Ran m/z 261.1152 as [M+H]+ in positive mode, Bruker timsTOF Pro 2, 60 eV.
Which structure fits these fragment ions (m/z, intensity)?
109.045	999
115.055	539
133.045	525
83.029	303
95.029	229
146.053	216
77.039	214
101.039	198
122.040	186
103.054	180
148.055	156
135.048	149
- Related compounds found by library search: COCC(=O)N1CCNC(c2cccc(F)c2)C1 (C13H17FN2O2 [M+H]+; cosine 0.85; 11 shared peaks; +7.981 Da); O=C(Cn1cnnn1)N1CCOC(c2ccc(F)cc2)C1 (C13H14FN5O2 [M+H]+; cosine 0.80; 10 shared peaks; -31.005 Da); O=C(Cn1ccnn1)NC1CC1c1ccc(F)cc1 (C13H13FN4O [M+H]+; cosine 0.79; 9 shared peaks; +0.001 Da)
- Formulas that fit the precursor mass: C5H15ClF2N8 (+1.1 ppm), C13H13FN4O (+2.2 ppm), C8H13F5N4 (+7.3 ppm), C12H17FO5 (+7.4 ppm), C9H19ClF2N2O2 (-9.2 ppm); 19 CHNOPSFCl formulas within 10 ppm
- Molecular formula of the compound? C13H13FN4O
- Proposed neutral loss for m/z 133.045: C4H8N4O
- Do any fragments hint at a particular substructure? 109.045 = fluorobenzyl; 77.039 = phenyl
- Does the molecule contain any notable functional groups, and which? amide; benzene ring; aryl fluoride
- What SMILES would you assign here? n1(CC(=O)NC2(c3cccc(F)c3)CC2)ccnn1
